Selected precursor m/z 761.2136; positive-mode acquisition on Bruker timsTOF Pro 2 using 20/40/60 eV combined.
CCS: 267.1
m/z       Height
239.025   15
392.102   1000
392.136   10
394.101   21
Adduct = [2M+Na]+
Formula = C17H18F3N3OS
